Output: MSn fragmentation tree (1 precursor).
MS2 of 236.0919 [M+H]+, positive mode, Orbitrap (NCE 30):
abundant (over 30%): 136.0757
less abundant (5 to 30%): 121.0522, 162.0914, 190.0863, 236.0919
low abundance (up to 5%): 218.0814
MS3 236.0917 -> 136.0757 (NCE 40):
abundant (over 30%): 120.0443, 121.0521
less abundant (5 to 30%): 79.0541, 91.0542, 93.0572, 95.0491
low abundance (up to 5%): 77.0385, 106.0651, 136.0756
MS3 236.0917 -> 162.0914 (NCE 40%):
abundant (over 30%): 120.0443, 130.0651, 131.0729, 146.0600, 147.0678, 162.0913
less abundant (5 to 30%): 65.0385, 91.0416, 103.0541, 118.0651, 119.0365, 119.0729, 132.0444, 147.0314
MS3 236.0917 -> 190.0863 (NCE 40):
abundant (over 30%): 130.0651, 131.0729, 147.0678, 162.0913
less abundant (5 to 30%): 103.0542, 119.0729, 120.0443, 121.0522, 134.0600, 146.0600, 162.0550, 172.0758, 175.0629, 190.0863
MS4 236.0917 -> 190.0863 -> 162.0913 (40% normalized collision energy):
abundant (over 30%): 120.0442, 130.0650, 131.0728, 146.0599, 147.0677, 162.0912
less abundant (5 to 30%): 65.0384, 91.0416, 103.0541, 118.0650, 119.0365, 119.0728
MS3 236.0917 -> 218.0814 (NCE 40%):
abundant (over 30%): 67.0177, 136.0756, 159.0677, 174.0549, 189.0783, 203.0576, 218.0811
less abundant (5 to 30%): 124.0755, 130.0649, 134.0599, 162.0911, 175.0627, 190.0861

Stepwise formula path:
C12H14NO4+ -(C4H4O3)-> C8H10NO+
C12H14NO4+ -(C2H2O3)-> C10H12NO+
C12H14NO4+ -(CH2O2)-> C11H12NO2+ -(CO)-> C10H12NO+
C12H14NO4+ -(H2O)-> C12H12NO3+
Which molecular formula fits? C12H13NO4. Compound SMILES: O=C1CC(C(=O)O)CN1c1ccccc1OC.
